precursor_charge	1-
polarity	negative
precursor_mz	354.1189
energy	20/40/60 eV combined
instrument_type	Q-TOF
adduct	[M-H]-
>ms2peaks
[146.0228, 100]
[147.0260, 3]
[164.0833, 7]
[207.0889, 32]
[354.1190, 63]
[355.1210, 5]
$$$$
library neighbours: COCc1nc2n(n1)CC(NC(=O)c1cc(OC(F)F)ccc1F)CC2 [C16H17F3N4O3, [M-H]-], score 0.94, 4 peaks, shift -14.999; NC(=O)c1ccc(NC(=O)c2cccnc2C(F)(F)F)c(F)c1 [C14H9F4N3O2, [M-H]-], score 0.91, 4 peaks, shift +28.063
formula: C15H16F3N5O2
fragments: 207.0889 C9H11N4O2-; 164.0833 C8H10N3O-; 146.0228 C6H3F3N-
groups: amide, methoxy, pyridine, trifluoromethyl
smiles: COCc1nc2n(n1)CC(NC(=O)c1cccnc1C(F)(F)F)CC2
